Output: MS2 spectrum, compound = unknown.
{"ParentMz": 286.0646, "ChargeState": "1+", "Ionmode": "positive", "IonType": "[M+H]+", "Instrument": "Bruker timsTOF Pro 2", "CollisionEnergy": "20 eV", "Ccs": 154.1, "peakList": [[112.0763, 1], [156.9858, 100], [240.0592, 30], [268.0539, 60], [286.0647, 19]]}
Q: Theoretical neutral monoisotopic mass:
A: 285.0568
Q: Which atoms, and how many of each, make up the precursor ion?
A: C13H14ClFNO3+
Q: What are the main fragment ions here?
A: 268.0539 C13H12ClFNO2+, 240.0592 C12H12ClFNO+, 156.9858 C7H3ClFO+
Q: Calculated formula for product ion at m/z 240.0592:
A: C12H12ClFNO+
Q: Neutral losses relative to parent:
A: H2O (water) to 268.0539; CH2O2 (formic acid (or H2O + CO)) to 240.0592
Q: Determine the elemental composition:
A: C13H13ClFNO3
Q: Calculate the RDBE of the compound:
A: 7
Q: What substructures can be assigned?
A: carboxylic acid, amide, benzene ring, piperidine, aryl fluoride, aryl chloride
Q: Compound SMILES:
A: O=C(O)C1CCCN(C(=O)c2cccc(F)c2Cl)C1
